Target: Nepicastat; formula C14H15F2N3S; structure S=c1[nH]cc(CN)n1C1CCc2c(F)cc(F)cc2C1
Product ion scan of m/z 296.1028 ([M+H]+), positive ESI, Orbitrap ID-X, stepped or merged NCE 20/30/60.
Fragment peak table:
- INTENSE (30-100%): 113.0166 [C4H5N2S+]
- MODERATE (5-30%): 296.1031 [C14H16F2N3S+]	167.0668 [C10H9F2+]	130.0433 [C4H8N3S+]	127.0352 [C7H5F2+]	86.0056
- FAINT (0-5%): 69.0444	44.9792
